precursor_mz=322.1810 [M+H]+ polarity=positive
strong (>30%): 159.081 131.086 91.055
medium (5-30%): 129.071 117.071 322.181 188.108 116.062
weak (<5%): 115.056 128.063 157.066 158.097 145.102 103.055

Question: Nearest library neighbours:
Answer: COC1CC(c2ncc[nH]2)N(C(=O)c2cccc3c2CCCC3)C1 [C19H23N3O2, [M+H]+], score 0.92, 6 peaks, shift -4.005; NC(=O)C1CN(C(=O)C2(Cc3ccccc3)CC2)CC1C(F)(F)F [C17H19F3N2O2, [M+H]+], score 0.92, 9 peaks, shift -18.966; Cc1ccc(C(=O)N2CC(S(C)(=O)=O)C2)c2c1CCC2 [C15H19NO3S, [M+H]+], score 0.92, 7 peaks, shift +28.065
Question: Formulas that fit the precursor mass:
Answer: C13H25ClFN5O (+1.7 ppm), C21H23NO2 (+2.6 ppm), C13H27N3O4S (+4.7 ppm), C13H28ClN5S (-5.2 ppm); 22 CHNOPSFCl formulas within 10 ppm
Question: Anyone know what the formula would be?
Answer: C21H23NO2
Question: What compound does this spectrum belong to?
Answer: [3-phenyl-1-(5,6,7,8-tetrahydronaphthalene-1-carbonyl)azetidin-3-yl]methanol
Question: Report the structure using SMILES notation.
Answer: O=C(c1cccc2c1CCCC2)N1CC(CO)(c2ccccc2)C1
Question: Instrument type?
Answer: Bruker timsTOF Pro 2
Question: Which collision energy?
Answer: 40 eV
Question: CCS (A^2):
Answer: 180.4
